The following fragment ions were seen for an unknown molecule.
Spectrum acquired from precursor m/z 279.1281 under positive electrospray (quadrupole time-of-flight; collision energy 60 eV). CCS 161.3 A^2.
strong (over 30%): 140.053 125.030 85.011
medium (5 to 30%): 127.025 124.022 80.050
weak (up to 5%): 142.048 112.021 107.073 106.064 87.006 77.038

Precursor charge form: [M+H]+. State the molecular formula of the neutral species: C13H18N4OS. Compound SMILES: CCc1nc(C(C)NCc2nc(C3CC3)no2)cs1.
